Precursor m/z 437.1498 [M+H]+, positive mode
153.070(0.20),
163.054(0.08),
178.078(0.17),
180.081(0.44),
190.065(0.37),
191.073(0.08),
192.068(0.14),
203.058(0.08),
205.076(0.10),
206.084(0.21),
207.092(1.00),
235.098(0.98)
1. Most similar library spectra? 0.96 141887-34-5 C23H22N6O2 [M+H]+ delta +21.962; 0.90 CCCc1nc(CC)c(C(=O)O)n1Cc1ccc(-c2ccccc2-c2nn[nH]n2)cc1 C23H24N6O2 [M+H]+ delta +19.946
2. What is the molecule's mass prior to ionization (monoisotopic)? 436.1415
3. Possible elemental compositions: C15H20F4N8OS (+1.9 ppm), C22H21ClN6O2 (+2.5 ppm), C14H26Cl2N10S (-3.3 ppm), C17H21FN8O3S (-3.7 ppm), C21H22F2N2O6 (-4.7 ppm); 125 CHNOPSFCl formulas within 5 ppm
4. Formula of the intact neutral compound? C22H21ClN6O2
5. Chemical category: Benzene and substituted derivatives / Biphenyls and derivatives
6. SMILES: CCCCc1nc(Cl)c(C(=O)O)n1Cc1ccc(-c2ccccc2-c2nn[nH]n2)cc1
7. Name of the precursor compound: Losartan carboxylic acid
8. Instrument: Orbitrap ID-X, MSn scans merged into one pseudo-MS2
9. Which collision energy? stepped or merged NCE 15/20/30/40/60
